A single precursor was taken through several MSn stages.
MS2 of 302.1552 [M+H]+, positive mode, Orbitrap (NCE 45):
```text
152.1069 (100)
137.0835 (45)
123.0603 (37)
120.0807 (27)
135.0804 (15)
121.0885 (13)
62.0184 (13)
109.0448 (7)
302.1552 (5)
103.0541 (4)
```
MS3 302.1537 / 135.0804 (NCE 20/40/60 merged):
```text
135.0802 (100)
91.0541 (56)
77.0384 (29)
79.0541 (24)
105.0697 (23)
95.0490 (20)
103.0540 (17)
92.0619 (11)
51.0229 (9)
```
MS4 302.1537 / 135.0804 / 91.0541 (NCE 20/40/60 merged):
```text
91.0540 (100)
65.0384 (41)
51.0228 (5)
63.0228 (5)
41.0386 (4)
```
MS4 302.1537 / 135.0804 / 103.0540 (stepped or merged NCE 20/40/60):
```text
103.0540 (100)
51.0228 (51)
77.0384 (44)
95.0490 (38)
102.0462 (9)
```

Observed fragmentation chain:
C18H21FNO2+, minus C9H10FNO gives C9H11O+, minus C2H4O gives C7H7+
C18H21FNO2+, minus C9H10FNO gives C9H11O+, minus CH4O gives C8H7+
Deduce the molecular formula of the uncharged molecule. C18H20FNO2
Assigned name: 3-(2-fluorophenyl)-N-(4-methoxy-3,5-dimethylphenyl)propanamide
Elucidated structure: Fc1ccccc1CCC(=O)Nc1cc(C)c(OC)c(C)c1
